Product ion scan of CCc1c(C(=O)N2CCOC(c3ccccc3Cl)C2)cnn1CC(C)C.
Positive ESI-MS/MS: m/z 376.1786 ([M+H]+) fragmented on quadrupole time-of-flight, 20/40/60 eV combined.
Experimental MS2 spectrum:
- 95.0610 | 4 = C5H7N2+
- 123.0558 | 63 = C6H7N2O+
- 144.0813 | 2 = C10H10N+
- 179.1185 | 34 = C10H15N2O+
- 180.0580 | 3 = C10H11ClN+
- 198.0686 | 19 = C10H13ClNO+
- 233.0844 | 5
- 289.1472 | 3
- 320.1168 | 18 = C16H19ClN3O2+
- 376.1796 | 100 = C20H27ClN3O2+
CCS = 191.1
